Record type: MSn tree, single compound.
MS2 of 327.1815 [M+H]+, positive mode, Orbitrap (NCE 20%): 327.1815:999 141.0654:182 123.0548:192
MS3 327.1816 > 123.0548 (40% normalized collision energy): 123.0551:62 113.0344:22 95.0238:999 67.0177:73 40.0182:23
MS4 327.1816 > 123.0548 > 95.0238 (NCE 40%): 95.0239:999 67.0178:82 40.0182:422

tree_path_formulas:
C18H23N4O2+ -(C12H16N2O)-> C6H7N2O+ -(C2H4)-> C4H3N2O+
Predicted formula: C18H22N4O2. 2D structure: CCCN1C(=O)CCc2cc(NC(=O)c3ccn(CC)n3)ccc21. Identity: 1-ETHYL-N-(2-OXO-1-PROPYL-1,2,3,4-TETRAHYDROQUINOLIN-6-YL)-1H-PYRAZOLE-3-CARBOXAMIDE.
